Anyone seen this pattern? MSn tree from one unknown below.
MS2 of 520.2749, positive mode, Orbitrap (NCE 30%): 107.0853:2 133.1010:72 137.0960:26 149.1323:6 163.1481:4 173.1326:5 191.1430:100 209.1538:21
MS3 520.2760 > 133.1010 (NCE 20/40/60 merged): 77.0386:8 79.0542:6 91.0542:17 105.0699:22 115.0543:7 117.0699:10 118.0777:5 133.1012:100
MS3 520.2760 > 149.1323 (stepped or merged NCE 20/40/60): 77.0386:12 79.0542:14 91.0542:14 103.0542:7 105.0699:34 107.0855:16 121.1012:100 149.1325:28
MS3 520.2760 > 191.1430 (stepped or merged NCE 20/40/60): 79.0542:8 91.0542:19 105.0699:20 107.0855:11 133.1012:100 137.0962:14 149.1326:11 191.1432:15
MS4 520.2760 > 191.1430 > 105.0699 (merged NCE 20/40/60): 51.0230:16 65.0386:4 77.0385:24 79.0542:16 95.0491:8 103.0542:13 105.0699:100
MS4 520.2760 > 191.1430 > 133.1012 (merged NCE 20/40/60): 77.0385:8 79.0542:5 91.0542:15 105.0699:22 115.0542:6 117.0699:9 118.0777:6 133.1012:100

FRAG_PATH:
C24H42NO11+ -(C14H29NO11)-> C10H13+
C24H42NO11+ -(C13H25NO11)-> C11H17+
C24H42NO11+ -(C11H23NO10)-> C13H19O+ -(C5H10O)-> C8H9+
C24H42NO11+ -(C11H23NO10)-> C13H19O+ -(C3H6O)-> C10H13+
ADDUCT	[M+NH4]+
FORMULA	C24H38O11
SMILES	CC1=CC(=O)CC(C)(C)C1C=CC(C)OC1OC(CO)C(O)C(O)C1OC1OCC(O)(CO)C1O
NAME	Salvionoside B
MAIN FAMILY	Fabaceae
